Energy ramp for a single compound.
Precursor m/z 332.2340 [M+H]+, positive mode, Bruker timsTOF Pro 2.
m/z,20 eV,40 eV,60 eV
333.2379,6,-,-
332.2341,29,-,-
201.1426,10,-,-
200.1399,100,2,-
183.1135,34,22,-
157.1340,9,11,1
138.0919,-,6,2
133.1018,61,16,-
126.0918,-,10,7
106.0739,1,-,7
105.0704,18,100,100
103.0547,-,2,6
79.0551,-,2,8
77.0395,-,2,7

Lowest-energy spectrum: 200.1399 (C9H18N3O2+) on top. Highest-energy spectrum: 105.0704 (C8H9+) on top.
Q: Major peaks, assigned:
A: 200.1399 C9H18N3O2+, 183.1135 C9H15N2O2+, 157.1340 C8H17N2O+, 133.1018 C10H13+, 126.0918 C7H12NO+, 105.0704 C8H9+
Q: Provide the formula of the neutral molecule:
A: C19H29N3O2
Q: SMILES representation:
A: CCC(NC(=O)N1CCC2OCCN(C)C2C1)c1ccc(C)cc1
